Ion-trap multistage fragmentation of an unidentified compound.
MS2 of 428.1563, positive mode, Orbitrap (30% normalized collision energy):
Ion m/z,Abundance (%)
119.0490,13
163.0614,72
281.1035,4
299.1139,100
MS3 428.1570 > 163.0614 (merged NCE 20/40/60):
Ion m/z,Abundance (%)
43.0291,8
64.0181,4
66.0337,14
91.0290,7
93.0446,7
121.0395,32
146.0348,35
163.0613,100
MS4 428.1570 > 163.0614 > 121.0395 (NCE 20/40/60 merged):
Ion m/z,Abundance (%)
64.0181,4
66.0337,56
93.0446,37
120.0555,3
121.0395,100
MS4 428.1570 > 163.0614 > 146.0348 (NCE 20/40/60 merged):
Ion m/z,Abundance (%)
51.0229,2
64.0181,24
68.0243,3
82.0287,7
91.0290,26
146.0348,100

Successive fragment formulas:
C20H22N5O6+ -(C13H15NO5)-> C7H7N4O+ -(CH2N2)-> C6H5N2O+
C20H22N5O6+ -(C13H15NO5)-> C7H7N4O+ -(H3N)-> C7H4N3O+
Ion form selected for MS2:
[M+H]+
Best-fit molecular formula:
C20H21N5O6
Putative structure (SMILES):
C12=NC=C(CCc3ccc(C(=O)NC(CCC(=O)O)C(=O)O)cc3)C1C(=O)N=C(N)N2
Which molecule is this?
Pemetrexed (disodium hemipenta
